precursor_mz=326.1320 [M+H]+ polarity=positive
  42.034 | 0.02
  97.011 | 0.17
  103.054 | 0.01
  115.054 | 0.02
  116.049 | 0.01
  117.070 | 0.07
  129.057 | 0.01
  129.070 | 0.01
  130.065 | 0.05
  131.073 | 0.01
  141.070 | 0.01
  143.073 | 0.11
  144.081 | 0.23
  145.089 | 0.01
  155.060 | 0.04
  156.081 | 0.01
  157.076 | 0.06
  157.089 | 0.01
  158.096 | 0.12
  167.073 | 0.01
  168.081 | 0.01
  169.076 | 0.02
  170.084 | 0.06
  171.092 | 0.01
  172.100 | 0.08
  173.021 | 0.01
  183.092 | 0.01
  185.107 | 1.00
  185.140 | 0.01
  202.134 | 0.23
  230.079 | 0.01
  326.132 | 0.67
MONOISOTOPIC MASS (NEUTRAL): 325.1249
Top-ranked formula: C18H19N3OS
Can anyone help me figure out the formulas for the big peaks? 202.134 C12H16N3+, 185.107 C12H13N2+, 172.100 C11H12N2+, 170.084 C11H10N2+, 157.076 C10H9N2+, 144.081 C10H10N+, 143.073 C10H9N+, 97.011 C5H5S+
In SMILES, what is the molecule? Cn1cc(-c2ccc(CCNC(=O)Cc3ccsc3)cc2)cn1
Instrument: Orbitrap ID-X
Collision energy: stepped or merged NCE 20/30/60
